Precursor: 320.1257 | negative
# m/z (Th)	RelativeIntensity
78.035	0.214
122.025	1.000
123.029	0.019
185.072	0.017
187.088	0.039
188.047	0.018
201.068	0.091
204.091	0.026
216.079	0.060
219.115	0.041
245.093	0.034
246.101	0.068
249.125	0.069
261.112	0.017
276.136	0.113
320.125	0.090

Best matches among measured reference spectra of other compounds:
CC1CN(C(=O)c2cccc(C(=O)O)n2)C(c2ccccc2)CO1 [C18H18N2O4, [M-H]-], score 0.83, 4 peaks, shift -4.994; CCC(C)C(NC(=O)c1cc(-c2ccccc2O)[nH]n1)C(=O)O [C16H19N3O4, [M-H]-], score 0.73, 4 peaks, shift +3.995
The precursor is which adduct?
[M-H]-
Candidate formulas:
C21H17F2N (+0.2 ppm), C15H19N3O5 (+1.6 ppm), C10H20ClN7O3 (+4.2 ppm), C7H22Cl2FN9 (-9.2 ppm); 41 CHNOPSFCl formulas within 10 ppm
Determine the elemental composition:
C15H19N3O5
Formula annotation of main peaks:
276.136 C14H18N3O3-; 122.025 C6H4NO2-; 78.035 C5H4N-
Any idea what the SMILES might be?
CNC(=O)C1(COC)CCCN1C(=O)c1ccc(C(=O)O)nc1
Known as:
5-[2-(methoxymethyl)-2-(methylcarbamoyl)pyrrolidine-1-carbonyl]pyridine-2-carboxylic acid
Instrument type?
Bruker timsTOF Pro 2
CE:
stepped 20/40/60 eV
CCS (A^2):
186.6
